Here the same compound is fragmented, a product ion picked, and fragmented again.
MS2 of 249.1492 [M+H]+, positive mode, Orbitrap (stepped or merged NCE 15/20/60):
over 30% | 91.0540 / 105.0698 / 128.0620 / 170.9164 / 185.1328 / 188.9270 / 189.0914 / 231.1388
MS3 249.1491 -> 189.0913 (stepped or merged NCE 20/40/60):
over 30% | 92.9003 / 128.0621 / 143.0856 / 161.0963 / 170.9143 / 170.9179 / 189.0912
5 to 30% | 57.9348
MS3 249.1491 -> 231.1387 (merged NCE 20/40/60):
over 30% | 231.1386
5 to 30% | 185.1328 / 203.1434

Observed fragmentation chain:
C15H21O3+ -(C3H8O)-> C12H13O2+
C15H21O3+ -(H2O)-> C15H19O2+
{"formula": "C15H20O3", "class": "Terpene lactones", "smiles": "C=C1C(=O)OC23C1CCC(C)C2CCC1(C)OC13", "name": "Arteannuin B", "main_family": "Asteraceae"}
